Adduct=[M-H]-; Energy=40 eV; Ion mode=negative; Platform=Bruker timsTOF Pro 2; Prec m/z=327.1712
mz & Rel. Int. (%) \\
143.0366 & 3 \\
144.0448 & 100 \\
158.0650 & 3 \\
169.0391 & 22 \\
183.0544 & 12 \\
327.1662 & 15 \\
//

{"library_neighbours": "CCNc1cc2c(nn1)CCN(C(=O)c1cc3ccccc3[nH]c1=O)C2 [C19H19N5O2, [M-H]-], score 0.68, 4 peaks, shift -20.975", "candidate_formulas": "C19H24N2O3 (-0.7 ppm), C15H28F3O2P (+1.8 ppm), C13H25N6O2P (+2.5 ppm), C14H24F4N2O2 (+3.3 ppm); 36 CHNOPSFCl formulas within 10 ppm", "formula": "C19H24N2O3", "fragments": "183.0544 C11H7N2O-; 169.0391 C10H5N2O-; 144.0448 C9H6NO-", "name": "N-[(1-hydroxy-3,3-dimethylcyclohexyl)methyl]-1-oxo-1,2-dihydroisoquinoline-4-carboxamide", "smiles": "CC1(C)CCCC(O)(CNC(=O)c2c[nH]c(=O)c3ccccc23)C1"}
